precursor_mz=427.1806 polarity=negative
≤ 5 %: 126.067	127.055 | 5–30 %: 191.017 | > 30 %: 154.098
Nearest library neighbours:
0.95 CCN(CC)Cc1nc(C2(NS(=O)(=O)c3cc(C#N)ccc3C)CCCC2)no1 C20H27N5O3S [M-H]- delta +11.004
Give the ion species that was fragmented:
[M-H]-
Formula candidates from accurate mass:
C22H28N4O3S (-0.8 ppm), C14H27ClF6N6 (-2.6 ppm), C22H26ClFN6 (-3.0 ppm), C21H33Cl2F3O (+4.3 ppm), C18H30ClN6O2P (+5.2 ppm); 149 CHNOPSFCl formulas within 10 ppm
MolecularFormula:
C22H28N4O3S
Parent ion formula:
C22H27N4O3S-
Annotate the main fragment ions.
191.017 C10H7O2S-, 154.098 C7H12N3O-
Output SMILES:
CCN(CC)Cc1nc(C2(NS(=O)(=O)c3cccc4ccccc34)CCCC2)no1
Instrument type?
Bruker timsTOF Pro 2
Which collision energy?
stepped 20/40/60 eV
CCS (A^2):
268.4
